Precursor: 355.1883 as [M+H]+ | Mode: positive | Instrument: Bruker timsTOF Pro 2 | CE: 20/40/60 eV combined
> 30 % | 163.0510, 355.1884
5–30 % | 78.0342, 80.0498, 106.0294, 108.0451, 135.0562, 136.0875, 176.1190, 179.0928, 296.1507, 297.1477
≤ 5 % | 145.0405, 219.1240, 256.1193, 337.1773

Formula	C18H22N6O2
Smiles	CNC(=O)c1ccc(C(=O)N2CCCC(c3nncn3C3CC3)C2)cn1
